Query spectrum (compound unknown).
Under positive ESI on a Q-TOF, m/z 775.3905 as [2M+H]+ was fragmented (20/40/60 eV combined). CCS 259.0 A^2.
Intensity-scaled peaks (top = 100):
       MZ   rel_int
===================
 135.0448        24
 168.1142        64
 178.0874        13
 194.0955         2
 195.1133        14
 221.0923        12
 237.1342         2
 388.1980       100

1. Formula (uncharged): C19H25N5O4
2. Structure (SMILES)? n1(CC2CCCO2)cc(NC(=O)NCCNC(=O)c2cccc(OC)c2)cn1
